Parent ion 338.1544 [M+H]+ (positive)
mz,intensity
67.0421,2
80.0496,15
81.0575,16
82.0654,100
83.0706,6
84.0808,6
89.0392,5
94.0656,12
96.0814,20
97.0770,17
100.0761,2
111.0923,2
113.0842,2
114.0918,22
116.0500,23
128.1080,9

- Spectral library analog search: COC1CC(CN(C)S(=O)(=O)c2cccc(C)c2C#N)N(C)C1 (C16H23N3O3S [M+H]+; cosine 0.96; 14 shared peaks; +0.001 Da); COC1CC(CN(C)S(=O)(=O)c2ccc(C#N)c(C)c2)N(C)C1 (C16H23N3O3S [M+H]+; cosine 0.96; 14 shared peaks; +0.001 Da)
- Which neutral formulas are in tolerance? C13H24FN3O4S (-0.1 ppm), C9H23N9OS2 (+1.3 ppm), C24H19NO (+1.4 ppm), C16H23N3O3S (+3.3 ppm), C14H25FNO5P (+5.0 ppm); 46 CHNOPSFCl formulas within 10 ppm
- Formula: C16H23N3O3S
- Which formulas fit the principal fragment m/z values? 116.0500 C8H6N+; 114.0918 C6H12NO+; 82.0654 C5H8N+
- Predicted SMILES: C(#N)c1ccc(C)c(S(=O)(=O)N(C)CC2CC(OC)CN2C)c1
- Instrument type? Bruker timsTOF Pro 2
- Energy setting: 60 eV
- Collision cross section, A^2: 175.7
